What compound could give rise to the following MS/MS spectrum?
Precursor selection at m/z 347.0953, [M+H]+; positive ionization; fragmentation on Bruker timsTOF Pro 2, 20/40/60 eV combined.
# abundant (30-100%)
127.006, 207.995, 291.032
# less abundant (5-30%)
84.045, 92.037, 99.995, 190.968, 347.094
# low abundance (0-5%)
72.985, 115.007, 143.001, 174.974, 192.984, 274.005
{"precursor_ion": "C13H20ClN4O3S+", "neutral_losses": "C4H8 (butene) to 291.032", "formula": "C13H19ClN4O3S", "groups": "lactam, aniline nitrogen, sulfonamide, pyridine, aryl chloride", "smiles": "CC(C)(C)N1CC(NS(=O)(=O)c2cc(Cl)cnc2N)CC1=O"}
